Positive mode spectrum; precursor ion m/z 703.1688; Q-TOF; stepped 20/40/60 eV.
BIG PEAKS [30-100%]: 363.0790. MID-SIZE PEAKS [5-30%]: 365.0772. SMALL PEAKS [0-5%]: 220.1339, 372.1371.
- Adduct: [2M+Na]+
- What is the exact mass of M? 340.0893
- What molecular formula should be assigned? C15H17FN2O4S
